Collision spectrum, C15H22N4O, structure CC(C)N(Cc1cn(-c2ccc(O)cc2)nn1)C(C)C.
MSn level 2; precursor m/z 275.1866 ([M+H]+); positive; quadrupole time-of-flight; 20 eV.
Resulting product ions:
Mass	norm. int. (%)
146.0606	100
114.1283	57
275.1875	36
189.1032	9
102.1283	8
233.1405	4
205.1346	4
118.0658	4
247.1818	3
188.1079	3
96.0814	3
148.0764	2
